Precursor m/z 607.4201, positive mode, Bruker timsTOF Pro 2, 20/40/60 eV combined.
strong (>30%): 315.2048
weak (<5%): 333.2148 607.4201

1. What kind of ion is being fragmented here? [2M+Na]+
2. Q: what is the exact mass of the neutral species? 292.2151
3. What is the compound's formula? C17H28N2O2
4. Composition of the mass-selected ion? C34H56N4NaO4+
